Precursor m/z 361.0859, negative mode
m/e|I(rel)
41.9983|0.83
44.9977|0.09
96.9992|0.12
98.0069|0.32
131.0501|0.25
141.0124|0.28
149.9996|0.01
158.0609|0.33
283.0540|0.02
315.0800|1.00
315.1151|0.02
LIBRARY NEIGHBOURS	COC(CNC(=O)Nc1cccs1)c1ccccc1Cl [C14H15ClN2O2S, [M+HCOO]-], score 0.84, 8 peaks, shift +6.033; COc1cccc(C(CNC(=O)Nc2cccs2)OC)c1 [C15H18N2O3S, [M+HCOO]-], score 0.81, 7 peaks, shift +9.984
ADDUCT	[M+HCOO]-
NEUTRAL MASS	316.0882
CANDIDATE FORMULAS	C16H16N2O3S (-1.5 ppm), C24H12O (-3.5 ppm), C9H16N8OS2 (-3.6 ppm); 34 CHNOPSFCl formulas within 5 ppm
FORMULA	C16H16N2O3S
PRECURSOR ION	C17H17N2O5S-
NEUTRAL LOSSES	CH2O2 (formic acid from the adduct) to 315.0800
SMILES	COC(CNC(=O)Nc1cccs1)c1cc2ccccc2o1
INSTRUMENT	Orbitrap ID-X, MSn scans merged into one pseudo-MS2
COLLISION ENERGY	NCE 15/20/40/60 merged
